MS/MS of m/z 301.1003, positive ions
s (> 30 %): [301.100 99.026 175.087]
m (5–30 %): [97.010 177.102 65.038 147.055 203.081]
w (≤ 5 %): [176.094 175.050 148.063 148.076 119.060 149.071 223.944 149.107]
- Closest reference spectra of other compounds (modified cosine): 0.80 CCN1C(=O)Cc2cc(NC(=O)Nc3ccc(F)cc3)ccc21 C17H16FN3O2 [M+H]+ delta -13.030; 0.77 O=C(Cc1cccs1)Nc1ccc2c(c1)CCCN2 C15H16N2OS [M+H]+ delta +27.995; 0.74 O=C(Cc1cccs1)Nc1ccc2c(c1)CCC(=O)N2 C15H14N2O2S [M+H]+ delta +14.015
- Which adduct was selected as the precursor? [M+H]+
- What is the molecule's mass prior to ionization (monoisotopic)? 300.0932
- Molecular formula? C16H16N2O2S
- Fragment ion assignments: 177.102 C10H13N2O+; 175.087 C10H11N2O+; 147.055 C8H7N2O+; 99.026 C5H7S+; 97.010 C5H5S+
- What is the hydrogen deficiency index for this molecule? 10
- Structural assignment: CCN1C(=O)Cc2cc(NC(=O)Cc3cccs3)ccc21
- Instrument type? Orbitrap ID-X
- Energy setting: stepped or merged NCE 20/45/60
